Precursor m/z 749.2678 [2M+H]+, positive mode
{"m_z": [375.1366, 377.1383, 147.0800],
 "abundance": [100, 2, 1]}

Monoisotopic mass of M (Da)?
374.1300
Which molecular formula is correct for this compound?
C19H22N2O4S
PRECURSOR_FORMULA:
C38H45N4O8S2+
Structure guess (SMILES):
CN(C)C(=O)c1ccc(S(=O)(=O)NCC2CCOc3ccccc32)cc1
Instrument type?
Bruker timsTOF Pro 2
Energy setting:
20 eV
Collision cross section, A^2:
259.8
